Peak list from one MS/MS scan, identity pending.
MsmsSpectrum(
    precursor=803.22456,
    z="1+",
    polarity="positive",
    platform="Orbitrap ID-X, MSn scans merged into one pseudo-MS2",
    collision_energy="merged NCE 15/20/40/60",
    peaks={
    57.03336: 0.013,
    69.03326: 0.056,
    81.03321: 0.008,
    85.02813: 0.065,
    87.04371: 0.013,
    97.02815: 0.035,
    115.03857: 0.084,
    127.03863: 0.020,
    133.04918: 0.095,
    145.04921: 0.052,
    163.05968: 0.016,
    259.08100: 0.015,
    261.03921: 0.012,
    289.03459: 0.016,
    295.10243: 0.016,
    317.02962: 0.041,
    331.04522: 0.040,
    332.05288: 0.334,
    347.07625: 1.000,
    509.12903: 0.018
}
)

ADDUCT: [M+H]+
FORMULA: C34H42O22
CLASS: Flavonoids / Flavonoid glycosides
SMILES: COc1cc(-c2oc3cc(O)c(OC)c(O)c3c(=O)c2OC2OC(COC3OC(CO)C(O)C(O)C3O)C(O)C(O)C2OC2OCC(O)(CO)C2O)ccc1O
NAME: 3-O-[b-D-Apiofuranosyl-(1-2)-[b-D-glucopyranosyl-(
